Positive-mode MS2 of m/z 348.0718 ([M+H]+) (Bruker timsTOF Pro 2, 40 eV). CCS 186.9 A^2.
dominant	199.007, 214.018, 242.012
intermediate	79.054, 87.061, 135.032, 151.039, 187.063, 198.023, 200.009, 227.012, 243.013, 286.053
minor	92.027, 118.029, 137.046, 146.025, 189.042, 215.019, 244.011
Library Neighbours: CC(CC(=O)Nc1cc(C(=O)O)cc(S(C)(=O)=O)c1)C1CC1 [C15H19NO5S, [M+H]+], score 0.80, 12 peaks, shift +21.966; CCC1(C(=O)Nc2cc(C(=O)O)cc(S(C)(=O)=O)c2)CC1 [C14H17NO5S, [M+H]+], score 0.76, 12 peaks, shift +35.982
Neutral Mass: 347.0639
Formula: C14H15F2NO5S
Fragments: 242.012 C9H8NO5S+; 87.061 C5H8F+; 79.054 C6H7+
Groups: carboxylic acid; amide; sulfone; benzene ring
Name: 3-[2-(3,3-difluorocyclobutyl)acetamido]-5-methanesulfonylbenzoic acid
Smiles: CS(=O)(=O)c1cc(NC(=O)CC2CC(F)(F)C2)cc(C(=O)O)c1
